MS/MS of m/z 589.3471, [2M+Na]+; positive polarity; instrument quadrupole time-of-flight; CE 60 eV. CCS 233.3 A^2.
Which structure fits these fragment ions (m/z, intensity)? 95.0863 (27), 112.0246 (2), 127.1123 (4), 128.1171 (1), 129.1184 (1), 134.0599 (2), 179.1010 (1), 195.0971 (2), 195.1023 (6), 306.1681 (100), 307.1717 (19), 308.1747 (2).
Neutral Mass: 283.1784
Formula: C15H25NO4
Fragments: 306.1681 C15H25NNaO4+, 195.1023 C11H15O3+, 95.0863 C7H11+
Smiles: C1CCC(CCOC)(C(=O)N2CCC(C(=O)O)CC2)C1
Name: 1-[1-(2-methoxyethyl)cyclopentanecarbonyl]piperidine-4-carboxylic acid
